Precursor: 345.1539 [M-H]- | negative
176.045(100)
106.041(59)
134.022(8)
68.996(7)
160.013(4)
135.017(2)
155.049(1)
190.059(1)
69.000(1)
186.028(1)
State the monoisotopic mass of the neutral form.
346.1617
Which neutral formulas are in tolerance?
C15H29F3OS2 (0.0 ppm), C15H21F3N4O2 (-1.4 ppm), C20H23FO4 (+9.1 ppm), C18H25F3OS (+9.7 ppm); 57 CHNOPSFCl formulas within 10 ppm
From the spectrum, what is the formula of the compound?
C15H21F3N4O2
For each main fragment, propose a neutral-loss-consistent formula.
176.045 C6H5F3N3-; 160.013 C5HF3N3-; 106.041 C5H4N3-; 68.996 CF3-
Propose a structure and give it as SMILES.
C1CC2COCC(CO)(CNc3nc(C)cc(C(F)(F)F)n3)N2C1
Which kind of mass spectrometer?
Bruker timsTOF Pro 2
Collision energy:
60 eV
Collision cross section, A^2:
181.1
